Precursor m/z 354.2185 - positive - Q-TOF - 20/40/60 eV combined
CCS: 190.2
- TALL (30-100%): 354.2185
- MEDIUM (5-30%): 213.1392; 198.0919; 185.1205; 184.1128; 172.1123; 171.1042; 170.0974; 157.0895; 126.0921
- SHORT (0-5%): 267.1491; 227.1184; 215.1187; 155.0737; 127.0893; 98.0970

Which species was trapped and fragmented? [M+H]+
Q: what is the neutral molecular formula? C21H27N3O2
What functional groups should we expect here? amide; tertiary amine; benzene ring; pyridine; morpholine; pyrrolidine
Compound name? 2-ethyl-3-methyl-4-[3-(morpholin-4-yl)pyrrolidine-1-carbonyl]quinoline
Report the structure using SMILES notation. CCc1nc2ccccc2c(C(=O)N2CCC(N3CCOCC3)C2)c1C
